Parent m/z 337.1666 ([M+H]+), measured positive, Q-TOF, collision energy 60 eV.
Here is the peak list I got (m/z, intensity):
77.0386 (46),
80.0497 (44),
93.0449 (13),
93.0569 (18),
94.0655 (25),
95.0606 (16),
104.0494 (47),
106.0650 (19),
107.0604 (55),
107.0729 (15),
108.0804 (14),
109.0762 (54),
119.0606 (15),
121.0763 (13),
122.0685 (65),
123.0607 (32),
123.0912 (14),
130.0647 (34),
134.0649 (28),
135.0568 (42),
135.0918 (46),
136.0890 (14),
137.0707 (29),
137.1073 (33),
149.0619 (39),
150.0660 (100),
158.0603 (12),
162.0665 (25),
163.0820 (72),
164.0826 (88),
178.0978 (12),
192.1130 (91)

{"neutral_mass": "336.1586", "precursor_ion": "C19H21N4O2+", "formula": "C19H20N4O2", "rdbe": "12", "groups": "tertiary amine; benzene ring", "smiles": "CCn1nc2c(cc1=O)CN(Cc1cc(-c3ccccc3)no1)CC2"}
